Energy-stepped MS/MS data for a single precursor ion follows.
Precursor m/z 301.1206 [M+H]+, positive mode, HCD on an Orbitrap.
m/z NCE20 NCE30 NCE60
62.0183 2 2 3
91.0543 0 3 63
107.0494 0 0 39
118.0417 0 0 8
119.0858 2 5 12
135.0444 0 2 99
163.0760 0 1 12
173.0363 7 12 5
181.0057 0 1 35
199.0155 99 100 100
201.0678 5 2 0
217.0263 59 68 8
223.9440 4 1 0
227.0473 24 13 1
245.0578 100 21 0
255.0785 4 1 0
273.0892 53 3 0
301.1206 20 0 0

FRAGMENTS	273.0892 C12H18O5P+, 245.0578 C10H14O5P+, 227.0473 C10H12O4P+, 163.0760 C10H11O2+, 135.0444 C8H7O2+, 119.0858 C9H11+, 107.0494 C7H7O+, 91.0543 C7H7+
FORMULA	C14H21O5P
SMILES	CCOC(=O)c1ccc(CP(=O)(OCC)OCC)cc1
